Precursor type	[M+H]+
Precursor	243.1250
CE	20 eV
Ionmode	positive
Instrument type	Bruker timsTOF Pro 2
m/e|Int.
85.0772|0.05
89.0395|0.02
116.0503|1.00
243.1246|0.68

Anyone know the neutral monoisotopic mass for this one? 242.1168
Suggest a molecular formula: C13H14N4O
Main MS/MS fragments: 116.0503 C8H6N+, 85.0772 C4H9N2+
Structure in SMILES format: CCCc1nnc(NCc2cccc(C#N)c2)o1
